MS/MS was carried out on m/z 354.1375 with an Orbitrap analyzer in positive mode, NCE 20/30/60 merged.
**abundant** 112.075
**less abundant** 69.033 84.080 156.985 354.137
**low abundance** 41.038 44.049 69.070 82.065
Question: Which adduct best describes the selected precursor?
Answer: [M+H]+
Question: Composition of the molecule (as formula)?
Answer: C17H21ClFN3O2
Question: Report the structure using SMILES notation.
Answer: O=C1CCCN1CCN1CCN(C(=O)c2ccc(Cl)cc2F)CC1
